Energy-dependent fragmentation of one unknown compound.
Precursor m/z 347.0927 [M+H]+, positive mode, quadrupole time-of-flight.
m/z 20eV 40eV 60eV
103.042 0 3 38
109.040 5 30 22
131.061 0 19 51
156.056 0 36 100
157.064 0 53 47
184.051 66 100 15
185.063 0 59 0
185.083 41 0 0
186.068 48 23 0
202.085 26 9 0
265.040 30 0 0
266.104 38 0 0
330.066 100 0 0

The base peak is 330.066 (C14H12N5O3S+) when the collision energy is low and 156.056 (C9H6N3+) when it is high.
Formula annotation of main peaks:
330.066 C14H12N5O3S+; 265.040 C10H9N4O3S+; 185.083 C10H9N4+; 184.051 C10H6N3O+; 156.056 C9H6N3+
Chemical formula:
C14H14N6O3S
Assigned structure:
Cn1cc(S(=O)(=O)Nc2ccccc2-n2ccc(C(N)=O)n2)cn1
Name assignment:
1-[2-(1-methyl-1H-pyrazole-4-sulfonamido)phenyl]-1H-pyrazole-3-carboxamide
